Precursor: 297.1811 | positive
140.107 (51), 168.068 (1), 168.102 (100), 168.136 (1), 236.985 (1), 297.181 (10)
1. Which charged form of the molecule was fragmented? [M+H]+
2. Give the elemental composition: C15H24N2O4
3. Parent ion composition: C15H25N2O4+
4. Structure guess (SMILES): CC(C)C(C(=O)N1CC2COCC(C1)O2)N1CCCC1=O
5. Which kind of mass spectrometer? Orbitrap ID-X
6. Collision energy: NCE 15
